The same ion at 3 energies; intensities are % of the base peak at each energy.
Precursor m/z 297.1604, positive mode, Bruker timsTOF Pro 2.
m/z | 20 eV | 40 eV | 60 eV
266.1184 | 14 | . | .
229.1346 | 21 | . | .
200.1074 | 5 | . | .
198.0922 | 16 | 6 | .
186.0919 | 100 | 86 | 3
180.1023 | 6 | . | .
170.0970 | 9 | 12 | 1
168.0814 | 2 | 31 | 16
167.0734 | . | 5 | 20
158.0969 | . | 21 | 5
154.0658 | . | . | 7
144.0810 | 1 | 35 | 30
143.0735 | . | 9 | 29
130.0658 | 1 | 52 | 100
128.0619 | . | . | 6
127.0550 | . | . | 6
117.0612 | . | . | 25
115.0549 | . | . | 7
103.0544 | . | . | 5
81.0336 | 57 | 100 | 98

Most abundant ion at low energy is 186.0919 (C12H12NO+); at high energy it is 130.0658 (C9H8N+).
Adduct	[M+H]+
Fragments	266.1184 C17H16NO2+, 229.1346 C14H17N2O+, 198.0922 C13H12NO+, 186.0919 C12H12NO+, 170.0970 C12H12N+, 168.0814 C12H10N+, 167.0734 C12H9N+, 158.0969 C11H12N+
Formula	C18H20N2O2
Smiles	CN(Cc1ccco1)C(=O)CCCc1c[nH]c2ccccc12
